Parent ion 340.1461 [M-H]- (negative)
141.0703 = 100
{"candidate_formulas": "C12H28N3O4PS (-1.3 ppm), C22H19N3O (+1.7 ppm), C11H22ClF2N7O (-2.5 ppm), C12H25F2N5S2 (+4.2 ppm); 24 CHNOPSFCl formulas within 5 ppm", "formula": "C22H19N3O", "precursor_ion": "C22H18N3O-", "smiles": "c12cc(NC(=O)Cc3cccc4ccccc34)ccc1nc(C)c(C)n2", "name": "N-(2,3-dimethyl-6-quinoxalinyl)-2-(1-naphthyl)acetamide", "instrument": "Orbitrap ID-X", "collision_energy": "NCE 60"}
